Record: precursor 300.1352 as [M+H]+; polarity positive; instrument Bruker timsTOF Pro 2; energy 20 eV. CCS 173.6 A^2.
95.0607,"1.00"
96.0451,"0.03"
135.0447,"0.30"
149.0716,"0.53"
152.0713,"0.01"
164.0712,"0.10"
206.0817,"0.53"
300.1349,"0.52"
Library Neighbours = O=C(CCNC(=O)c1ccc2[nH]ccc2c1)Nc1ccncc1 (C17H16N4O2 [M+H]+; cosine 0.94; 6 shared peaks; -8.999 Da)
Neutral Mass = 299.1270
Formula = C16H17N3O3
Smiles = COc1ccccc1C(=O)NCCC(=O)Nc1ccncc1
